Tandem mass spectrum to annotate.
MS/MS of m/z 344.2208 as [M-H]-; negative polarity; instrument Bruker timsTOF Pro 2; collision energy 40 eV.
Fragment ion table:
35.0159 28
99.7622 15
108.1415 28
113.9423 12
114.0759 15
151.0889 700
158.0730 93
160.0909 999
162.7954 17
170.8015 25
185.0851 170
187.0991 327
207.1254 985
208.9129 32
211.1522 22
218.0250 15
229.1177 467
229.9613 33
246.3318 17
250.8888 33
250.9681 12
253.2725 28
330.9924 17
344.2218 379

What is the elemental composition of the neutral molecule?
C17H27N7O
What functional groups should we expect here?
methoxy, tertiary amine, pyrrolidine
SMILES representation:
COC1CC(c2nc(C3CC3)n[nH]2)N(Cc2ncnn2C(C)(C)C)C1
